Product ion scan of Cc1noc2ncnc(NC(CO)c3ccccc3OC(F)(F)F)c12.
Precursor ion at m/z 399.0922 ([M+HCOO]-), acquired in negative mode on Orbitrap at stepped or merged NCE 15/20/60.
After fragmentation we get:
**30-100%** 84.990 161.046 323.075 353.086
**5-30%** 148.038
**0-5%** 133.051 355.065
